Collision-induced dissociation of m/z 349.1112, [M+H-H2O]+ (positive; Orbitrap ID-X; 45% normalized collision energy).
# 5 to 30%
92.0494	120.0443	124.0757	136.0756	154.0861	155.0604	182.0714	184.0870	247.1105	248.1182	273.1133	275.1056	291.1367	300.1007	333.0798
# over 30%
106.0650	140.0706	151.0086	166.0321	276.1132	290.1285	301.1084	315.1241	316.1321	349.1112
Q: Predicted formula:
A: C19H18N4O2S
Q: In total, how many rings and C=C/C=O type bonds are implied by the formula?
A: 13
Q: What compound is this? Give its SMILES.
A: COc1ccnc(C[S+]([O-])c2nc3ccc(-n4cccc4)cc3[nH]2)c1C
